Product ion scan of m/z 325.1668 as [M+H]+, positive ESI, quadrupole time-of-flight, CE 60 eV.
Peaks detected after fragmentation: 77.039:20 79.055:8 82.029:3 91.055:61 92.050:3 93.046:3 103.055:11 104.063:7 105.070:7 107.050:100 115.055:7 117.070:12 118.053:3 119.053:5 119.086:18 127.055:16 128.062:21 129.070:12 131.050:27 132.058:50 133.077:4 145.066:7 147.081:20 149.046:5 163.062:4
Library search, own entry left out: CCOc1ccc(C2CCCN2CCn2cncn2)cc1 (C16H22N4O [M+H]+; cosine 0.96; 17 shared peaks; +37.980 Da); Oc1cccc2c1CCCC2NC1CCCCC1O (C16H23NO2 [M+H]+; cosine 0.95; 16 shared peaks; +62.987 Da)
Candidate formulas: C10H22ClFN8O (+1.9 ppm), C18H20N4O2 (+2.8 ppm), C15H24N4O2S (-7.6 ppm), C12H25ClN4O4 (+9.5 ppm); 33 CHNOPSFCl formulas within 10 ppm
Neutral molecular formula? C18H20N4O2
Hallmark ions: 91.055 = benzyl/tropylium, 77.039 = phenyl
Deduced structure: c12ncnc(N3CCCC3c3ccc(OCC)cc3)c1c(C)no2
